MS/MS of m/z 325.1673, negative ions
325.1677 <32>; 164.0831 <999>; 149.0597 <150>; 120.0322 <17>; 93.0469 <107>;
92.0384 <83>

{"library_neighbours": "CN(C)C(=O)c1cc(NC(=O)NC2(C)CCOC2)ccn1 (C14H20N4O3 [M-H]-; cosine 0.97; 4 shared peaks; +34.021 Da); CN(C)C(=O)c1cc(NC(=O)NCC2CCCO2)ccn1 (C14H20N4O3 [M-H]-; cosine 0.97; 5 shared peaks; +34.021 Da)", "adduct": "[M-H]-", "formula": "C18H22N4O2", "smiles": "CCc1ccccc1CNC(=O)Nc1ccnc(C(=O)N(C)C)c1", "instrument": "Bruker timsTOF Pro 2", "collision_energy": "20/40/60 eV combined", "ccs": "190.2"}
